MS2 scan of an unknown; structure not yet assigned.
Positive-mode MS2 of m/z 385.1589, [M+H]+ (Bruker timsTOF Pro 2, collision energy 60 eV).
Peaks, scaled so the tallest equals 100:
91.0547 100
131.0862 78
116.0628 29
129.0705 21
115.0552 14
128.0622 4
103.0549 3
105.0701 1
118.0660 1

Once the [M+H]+ adduct is accounted for, M = 385.1589 - 1.0073 = 384.1516 Da.
formula_candidates=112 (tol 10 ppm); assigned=C21H24N2O3S; error=+2.2 ppm; rdbe=11
Product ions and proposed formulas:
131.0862 C10H11+, loss of C11H14N2O3S
129.0705 C10H9+, loss of C11H16N2O3S
128.0622 C10H8+, loss of C11H17N2O3S
116.0628 C9H8+, loss of C12H17N2O3S
115.0552 C9H7+, loss of C12H18N2O3S
91.0547 C7H7+, loss of C14H18N2O3S; benzyl/tropylium
For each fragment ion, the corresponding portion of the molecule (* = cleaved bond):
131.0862 *C1(c2ccccc2C)CC1
129.0705 *C1(c2ccccc2C)CC1
116.0628 *c1ccccc1C1(*)CC1
115.0552 *c1ccccc1C1(*)CC1
Taken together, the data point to C1CN(S(C)(=O)=O)c2ccccc2CN1C(=O)C1(c2ccccc2C)CC1 (C21H24N2O3S).
